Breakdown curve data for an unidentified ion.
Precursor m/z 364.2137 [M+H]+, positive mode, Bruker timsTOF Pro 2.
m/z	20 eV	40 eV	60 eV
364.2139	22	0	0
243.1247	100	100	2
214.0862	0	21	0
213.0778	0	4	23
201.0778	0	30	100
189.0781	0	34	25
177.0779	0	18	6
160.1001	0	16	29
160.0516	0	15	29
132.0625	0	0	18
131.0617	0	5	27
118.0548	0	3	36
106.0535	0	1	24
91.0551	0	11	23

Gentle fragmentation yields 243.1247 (C13H15N4O+) as the main ion, while stronger fragmentation makes 201.0778 (C10H9N4O+) the main ion.
fragments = 243.1247 C13H15N4O+; 214.0862 C11H10N4O+; 213.0778 C11H9N4O+; 201.0778 C10H9N4O+; 189.0781 C9H9N4O+; 177.0779 C8H9N4O+; 160.1001 C10H12N2+; 160.0516 C8H6N3O+
formula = C21H25N5O
smiles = Cc1noc(-c2cccnc2NCC(C2CC2)N(C)Cc2ccccc2)n1
name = N-{2-[benzyl(methyl)amino]-2-cyclopropylethyl}-3-(3-methyl-1,2,4-oxadiazol-5-yl)pyridin-2-amine
